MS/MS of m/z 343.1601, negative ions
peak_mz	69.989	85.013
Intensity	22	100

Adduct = [M-H]-
Neutral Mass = 344.1671
Candidate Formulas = C12H23F3N4O4 (+0.7 ppm), C18H24N4OS (+0.9 ppm), C15H22F2N4O3 (+4.0 ppm), C13H22ClFN8 (+9.8 ppm); 50 CHNOPSFCl formulas within 10 ppm
Formula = C18H24N4OS
Groups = amide, tertiary amine, benzene ring, piperidine
Smiles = CCc1nnsc1C(=O)NC1CCN(CCc2ccccc2)CC1
Instrument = Bruker timsTOF Pro 2
Collision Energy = stepped 20/40/60 eV
Ccs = 193.6
